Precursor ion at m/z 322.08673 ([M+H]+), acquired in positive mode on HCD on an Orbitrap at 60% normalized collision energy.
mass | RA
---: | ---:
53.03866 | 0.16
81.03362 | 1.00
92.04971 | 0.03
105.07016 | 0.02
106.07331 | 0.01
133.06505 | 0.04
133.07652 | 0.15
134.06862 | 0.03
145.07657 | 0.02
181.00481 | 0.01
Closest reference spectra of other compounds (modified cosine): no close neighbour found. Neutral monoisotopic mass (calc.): 321.0783. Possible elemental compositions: C11H16FN3O5S (-0.1 ppm), C17H14F3NS (-1.4 ppm), C9H18F2NO7P (+1.7 ppm), C14H15N3O4S (+3.5 ppm), C9H13ClF5N5 (+4.6 ppm); 37 CHNOPSFCl formulas within 5 ppm. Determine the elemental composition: C14H15N3O4S. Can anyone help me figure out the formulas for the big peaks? 133.07652 C8H9N2+, 81.03362 C5H5O+, 53.03866 C4H5+. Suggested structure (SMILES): CN1c2ccccc2N(CC(=O)NCc2ccco2)S1(=O)=O.
